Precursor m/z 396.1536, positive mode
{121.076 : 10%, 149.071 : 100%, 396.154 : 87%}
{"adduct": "[M+H]+", "formula": "C19H20F3N3O3", "fragments": "149.071 C8H9N2O+, 121.076 C7H9N2+", "smiles": "CN(C)c1cccnc1C(=O)N1CCOC(c2cccc(OC(F)(F)F)c2)C1", "instrument": "Bruker timsTOF Pro 2", "collision_energy": "20 eV", "ccs": "185.4"}
